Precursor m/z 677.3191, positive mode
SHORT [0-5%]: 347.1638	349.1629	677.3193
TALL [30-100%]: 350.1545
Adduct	[2M+Na]+
Neutral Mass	327.1646
Formula	C17H23F2NO3
Instrument	Bruker timsTOF Pro 2
Collision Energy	stepped 20/40/60 eV
Ccs	251.5
